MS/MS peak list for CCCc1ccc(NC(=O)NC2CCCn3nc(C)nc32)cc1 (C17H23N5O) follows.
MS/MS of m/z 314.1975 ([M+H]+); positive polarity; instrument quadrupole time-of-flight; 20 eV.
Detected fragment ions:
strong (>30%): 314.1981 [C17H24N5O+] 153.1141 [C7H13N4+] 136.0874 [C7H10N3+]
medium (5-30%): 179.0932 [C8H11N4O+]
